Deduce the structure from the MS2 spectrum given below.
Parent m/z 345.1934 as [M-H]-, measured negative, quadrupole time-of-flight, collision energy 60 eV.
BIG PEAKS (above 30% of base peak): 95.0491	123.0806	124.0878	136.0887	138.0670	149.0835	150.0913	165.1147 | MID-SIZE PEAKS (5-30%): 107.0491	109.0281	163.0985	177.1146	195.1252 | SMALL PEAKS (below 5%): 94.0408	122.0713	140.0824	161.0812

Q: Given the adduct [M-H]-, what is the neutral mass? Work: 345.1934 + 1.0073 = 346.2007 Da.
Formula: C18H26N4O3, +0.5 ppm, RDBE 8 (one of 28 candidates at 10 ppm).
Working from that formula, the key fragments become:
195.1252 C9H15N4O-, loss of C9H10O2
165.1147 C8H13N4-, loss of C10H12O3
150.0913 C9H12NO-, loss of C9H13N3O2
149.0835 C7H9N4-, loss of C11H16O3
138.0670 C6H8N3O-, loss of C12H17NO2
136.0887 C7H10N3-, loss of C11H15NO3
124.0878 C6H10N3-, loss of C12H15NO3
123.0806 C8H11O-, loss of C10H14N4O2
95.0491 C6H7O-, loss of C12H18N4O2
Note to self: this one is CCCc1n[nH]c(C2CN(C(=O)C(C)c3cc(C)oc3C)CCO2)n1, C18H26N4O3.
